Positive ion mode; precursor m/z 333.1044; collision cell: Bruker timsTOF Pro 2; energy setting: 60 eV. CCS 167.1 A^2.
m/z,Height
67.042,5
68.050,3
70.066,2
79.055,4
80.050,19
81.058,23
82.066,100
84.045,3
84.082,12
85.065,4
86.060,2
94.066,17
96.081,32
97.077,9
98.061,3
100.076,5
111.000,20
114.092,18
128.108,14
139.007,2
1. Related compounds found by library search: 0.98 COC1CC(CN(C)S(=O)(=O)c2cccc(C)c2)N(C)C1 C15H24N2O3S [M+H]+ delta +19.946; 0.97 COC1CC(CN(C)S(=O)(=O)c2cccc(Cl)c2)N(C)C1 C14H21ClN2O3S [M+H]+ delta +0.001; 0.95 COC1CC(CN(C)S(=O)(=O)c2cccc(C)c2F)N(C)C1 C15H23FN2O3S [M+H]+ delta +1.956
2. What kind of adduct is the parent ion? [M+H]+
3. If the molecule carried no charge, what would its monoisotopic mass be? 332.0961
4. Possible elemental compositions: C14H19Cl2FN4 (+0.1 ppm), C14H21ClN2O3S (+3.0 ppm), C12H17F5N2OS (-3.2 ppm), C15H13F5N2O (+7.0 ppm), C13H20ClF3O4 (-9.3 ppm); 81 CHNOPSFCl formulas within 10 ppm
5. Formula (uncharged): C14H21ClN2O3S
6. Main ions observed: 111.000 C6H4Cl+; 96.081 C6H10N+; 82.066 C5H8N+; 81.058 C5H7N+; 80.050 C5H6N+
7. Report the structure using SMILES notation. COC1CC(CN(C)S(=O)(=O)c2ccccc2Cl)N(C)C1
